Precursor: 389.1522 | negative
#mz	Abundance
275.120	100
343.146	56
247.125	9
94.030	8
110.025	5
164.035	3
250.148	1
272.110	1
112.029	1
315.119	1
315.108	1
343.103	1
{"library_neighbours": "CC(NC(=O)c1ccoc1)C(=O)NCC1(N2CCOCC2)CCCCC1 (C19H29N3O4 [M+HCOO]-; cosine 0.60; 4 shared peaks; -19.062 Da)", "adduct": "[M+HCOO]-", "candidate_formulas": "C19H21FN2O3 (+1.1 ppm), C13H27Cl2FN4O (-1.7 ppm), C14H24N4O4S (+6.3 ppm), C15H17FN8O (+8.9 ppm); 60 CHNOPSFCl formulas within 10 ppm", "formula": "C19H21FN2O3", "precursor_ion": "C20H22FN2O5-", "smiles": "CC(NC(=O)c1ccoc1)C(=O)NC(c1ccc(F)cc1)C1CCC1", "name": "N-[cyclobutyl(4-fluorophenyl)methyl]-2-[(furan-3-yl)formamido]propanamide", "instrument": "Bruker timsTOF Pro 2", "collision_energy": "40 eV", "ccs": "190.6"}
